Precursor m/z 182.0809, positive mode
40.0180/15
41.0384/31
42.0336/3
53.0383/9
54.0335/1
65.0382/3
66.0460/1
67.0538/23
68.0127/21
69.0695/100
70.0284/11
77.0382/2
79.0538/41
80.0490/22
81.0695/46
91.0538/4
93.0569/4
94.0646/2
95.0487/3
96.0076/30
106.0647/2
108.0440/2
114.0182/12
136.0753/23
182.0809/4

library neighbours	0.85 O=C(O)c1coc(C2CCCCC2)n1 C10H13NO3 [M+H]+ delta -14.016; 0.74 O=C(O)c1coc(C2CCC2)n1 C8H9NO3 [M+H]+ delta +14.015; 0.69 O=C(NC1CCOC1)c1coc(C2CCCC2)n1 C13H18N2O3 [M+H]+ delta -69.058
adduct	[M+H]+
neutral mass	181.0739
formula	C9H11NO3
fragments	136.0753 C8H10NO+, 96.0076 C4H2NO2+, 80.0490 C5H6N+, 69.0695 C5H9+, 68.0127 C3H2NO+, 67.0538 C5H7+, 41.0384 C3H5+, 40.0180 C2H2N+
neutral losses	CH2O2 (formic acid (or H2O + CO)) to 136.0753
smiles	O=C(O)c1coc(C2CCCC2)n1
instrument	Orbitrap ID-X
collision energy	NCE 60%
